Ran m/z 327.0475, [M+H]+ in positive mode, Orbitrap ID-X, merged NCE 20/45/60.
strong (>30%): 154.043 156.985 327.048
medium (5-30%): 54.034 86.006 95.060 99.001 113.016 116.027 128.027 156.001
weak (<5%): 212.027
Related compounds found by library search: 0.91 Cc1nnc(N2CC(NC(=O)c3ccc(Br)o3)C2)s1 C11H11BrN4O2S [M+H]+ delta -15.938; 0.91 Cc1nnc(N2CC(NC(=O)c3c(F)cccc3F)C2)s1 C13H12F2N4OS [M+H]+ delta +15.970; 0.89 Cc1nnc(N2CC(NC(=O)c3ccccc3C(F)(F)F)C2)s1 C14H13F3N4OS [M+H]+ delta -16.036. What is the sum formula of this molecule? C13H12ClFN4OS. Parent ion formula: C13H13ClFN4OS+. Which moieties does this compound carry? amide; benzene ring; aryl fluoride; aryl chloride. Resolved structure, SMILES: Cc1nnc(N2CC(NC(=O)c3cc(F)cc(Cl)c3)C2)s1. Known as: 3-Chloro-5-fluoro-N-[1-(5-methyl-1,3,4-thiadiazol-2-yl)azetidin-3-yl]benzamide.
